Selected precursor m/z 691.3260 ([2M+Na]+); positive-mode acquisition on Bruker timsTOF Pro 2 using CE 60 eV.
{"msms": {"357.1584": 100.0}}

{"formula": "C21H22N2O2", "fragments": "357.1584 C21H22N2NaO2+"}
